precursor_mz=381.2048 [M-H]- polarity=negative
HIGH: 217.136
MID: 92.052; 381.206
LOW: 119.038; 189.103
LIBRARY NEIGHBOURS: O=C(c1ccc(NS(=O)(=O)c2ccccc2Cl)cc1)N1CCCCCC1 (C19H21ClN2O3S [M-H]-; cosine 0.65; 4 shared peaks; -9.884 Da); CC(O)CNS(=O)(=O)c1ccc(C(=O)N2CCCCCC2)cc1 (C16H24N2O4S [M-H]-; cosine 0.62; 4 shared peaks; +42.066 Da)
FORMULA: C20H26N6O2
GROUPS: amide, urea, benzene ring
SMILES: O=C(Nc1ccc(C(=O)N2CCCCCC2)cc1)NC1CCCn2ncnc21
INSTRUMENT: Bruker timsTOF Pro 2
COLLISION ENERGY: stepped 20/40/60 eV
CCS: 208.3
